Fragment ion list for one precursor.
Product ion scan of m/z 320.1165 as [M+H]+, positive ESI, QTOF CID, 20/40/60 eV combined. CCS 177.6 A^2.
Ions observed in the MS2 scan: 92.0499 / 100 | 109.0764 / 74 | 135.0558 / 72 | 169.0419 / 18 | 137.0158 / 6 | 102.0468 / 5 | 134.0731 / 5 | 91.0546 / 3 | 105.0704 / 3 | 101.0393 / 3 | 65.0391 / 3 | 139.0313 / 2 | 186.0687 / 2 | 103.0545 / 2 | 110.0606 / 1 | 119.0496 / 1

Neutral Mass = 319.1088
Diagnostic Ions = 91.0546 = benzyl/tropylium
Formula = C16H18ClN3O2
Smiles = COCC(NC(=O)NCc1ccccn1)c1ccc(Cl)cc1
Name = 1-[1-(4-chlorophenyl)-2-methoxyethyl]-3-[(pyridin-2-yl)methyl]urea
